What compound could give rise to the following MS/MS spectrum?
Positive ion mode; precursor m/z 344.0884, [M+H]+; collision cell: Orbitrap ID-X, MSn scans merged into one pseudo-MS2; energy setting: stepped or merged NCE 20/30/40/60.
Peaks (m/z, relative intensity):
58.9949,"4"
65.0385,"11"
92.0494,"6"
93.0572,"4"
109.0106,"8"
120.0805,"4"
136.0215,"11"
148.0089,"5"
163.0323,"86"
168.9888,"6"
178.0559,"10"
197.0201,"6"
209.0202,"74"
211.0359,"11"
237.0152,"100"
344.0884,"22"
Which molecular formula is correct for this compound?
C17H17N3OS2
Which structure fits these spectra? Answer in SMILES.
Cc1ccccc1NC(=O)CSc1ncnc2sc(C)c(C)c12
